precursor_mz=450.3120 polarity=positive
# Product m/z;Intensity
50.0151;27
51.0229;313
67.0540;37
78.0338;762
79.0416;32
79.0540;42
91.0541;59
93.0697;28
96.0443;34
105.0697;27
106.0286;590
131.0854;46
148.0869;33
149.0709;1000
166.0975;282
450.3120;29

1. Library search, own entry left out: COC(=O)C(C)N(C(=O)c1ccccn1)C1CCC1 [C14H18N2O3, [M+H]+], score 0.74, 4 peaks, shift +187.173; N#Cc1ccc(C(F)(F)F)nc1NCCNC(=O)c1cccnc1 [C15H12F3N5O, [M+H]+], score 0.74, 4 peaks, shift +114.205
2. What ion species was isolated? [M+H]+
3. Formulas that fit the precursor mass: C23H42F3N3S (-1.0 ppm), C22H45Cl2N5 (-1.1 ppm), C28H39N3O2 (+1.1 ppm), C23H40ClN7 (+3.0 ppm), C20H44ClN7S (-4.5 ppm); 20 CHNOPSFCl formulas within 5 ppm
4. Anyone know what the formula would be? C28H39N3O2
5. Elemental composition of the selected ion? C28H40N3O2+
6. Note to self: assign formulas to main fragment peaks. 166.0975 C8H12N3O+; 149.0709 C8H9N2O+; 106.0286 C6H4NO+; 78.0338 C5H4N+; 51.0229 C4H3+
7. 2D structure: C(C=CCC=CCC=CCC=CCC=CCC)CCC(=O)NCCNC(=O)c1cccnc1
8. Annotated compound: Nicodicosapent
9. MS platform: Orbitrap ID-X, MSn scans merged into one pseudo-MS2
10. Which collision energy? merged NCE 20/30/40/60
